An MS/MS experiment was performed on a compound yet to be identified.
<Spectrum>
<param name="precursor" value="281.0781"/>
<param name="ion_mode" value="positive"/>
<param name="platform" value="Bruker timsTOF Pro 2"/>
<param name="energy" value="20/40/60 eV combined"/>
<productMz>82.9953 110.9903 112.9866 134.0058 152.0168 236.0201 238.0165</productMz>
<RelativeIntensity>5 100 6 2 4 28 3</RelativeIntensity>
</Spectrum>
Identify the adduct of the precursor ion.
[M+H]+
Neutral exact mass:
280.0704
PRECURSOR_FORMULA:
C13H17N2OS2+
Assign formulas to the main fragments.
236.0201 C11H10NOS2+, 152.0168 C7H6NOS+, 110.9903 C5H3OS+, 82.9953 C4H3S+
Formula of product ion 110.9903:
C5H3OS+
Molecular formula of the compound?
C13H16N2OS2
Rings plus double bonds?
7
What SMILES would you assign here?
CN(C)C(CNC(=O)c1cccs1)c1cccs1
